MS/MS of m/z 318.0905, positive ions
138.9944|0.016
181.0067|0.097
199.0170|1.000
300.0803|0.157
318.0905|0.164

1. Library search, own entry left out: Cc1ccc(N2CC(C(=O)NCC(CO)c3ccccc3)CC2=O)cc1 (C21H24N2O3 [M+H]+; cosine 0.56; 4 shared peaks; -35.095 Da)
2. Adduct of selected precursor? [M+H]+
3. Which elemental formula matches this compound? C15H15N3O3S
4. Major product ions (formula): 300.0803 C15H14N3O2S+; 181.0067 C7H5N2O2S+
5. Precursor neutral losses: H2O (water) to 300.0803
6. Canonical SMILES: CCOc1ccc(NC(=O)c2cnc3n(c2=O)CCS3)cc1
7. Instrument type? Orbitrap ID-X
8. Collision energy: NCE 20%
